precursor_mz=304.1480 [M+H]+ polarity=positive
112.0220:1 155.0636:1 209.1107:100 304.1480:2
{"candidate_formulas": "C16H21N3OS (+0.6 ppm), C13H19F2N3O3 (+4.2 ppm), C10H24Cl2FN5 (+4.8 ppm); 14 CHNOPSFCl formulas within 5 ppm", "formula": "C16H21N3OS", "precursor_ion": "C16H22N3OS+", "groups": "tertiary amine; pyridine; piperidine; thiazole", "smiles": "C(Oc1ccncc1)C1CCCN(Cc2csc(C)n2)C1", "instrument": "Orbitrap ID-X", "collision_energy": "20% (normalized)"}
